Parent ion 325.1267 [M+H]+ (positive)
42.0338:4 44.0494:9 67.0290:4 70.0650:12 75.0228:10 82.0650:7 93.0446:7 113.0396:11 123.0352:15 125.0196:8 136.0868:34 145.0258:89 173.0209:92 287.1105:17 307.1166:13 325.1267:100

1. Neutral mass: 324.1198
2. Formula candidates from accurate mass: C9H17FN6O6 (+0.2 ppm), C11H20F4O6 (-0.5 ppm), C15H15F3N4O (-1.1 ppm), C14H22F2O4S (-3.9 ppm); 28 CHNOPSFCl formulas within 5 ppm
3. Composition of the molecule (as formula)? C15H15F3N4O
4. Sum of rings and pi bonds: 9
5. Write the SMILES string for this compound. CN(C)c1ccnc(CNC(=O)c2ccccc2C(F)(F)F)n1
6. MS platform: Orbitrap ID-X, MSn scans merged into one pseudo-MS2
7. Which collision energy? NCE 20/40/45/60 merged
